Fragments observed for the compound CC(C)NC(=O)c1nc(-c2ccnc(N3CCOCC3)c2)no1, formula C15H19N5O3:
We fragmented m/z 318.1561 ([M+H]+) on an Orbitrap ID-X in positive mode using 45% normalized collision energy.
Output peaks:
318.157;0.23 = C15H20N5O3+
274.131;0.06 = C13H16N5O2+
233.104;0.03 = C11H13N4O2+
190.098;0.98
189.077;0.06 = C9H9N4O+
172.087;0.04
162.066;0.04
146.071;1.00
